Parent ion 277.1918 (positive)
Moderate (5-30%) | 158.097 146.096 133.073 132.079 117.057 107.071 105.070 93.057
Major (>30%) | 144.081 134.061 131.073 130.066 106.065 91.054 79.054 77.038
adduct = [M+H]+
formula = C16H24N2O2
fragments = 144.081 C10H10N+; 134.061 C8H8NO+; 106.065 C7H8N+; 91.054 C7H7+; 77.038 C6H5+
smiles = Cc1cc(NC2CCOC2C)ccc1C(=O)NC(C)C
instrument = Bruker timsTOF Pro 2
collision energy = 60 eV
ccs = 173.4
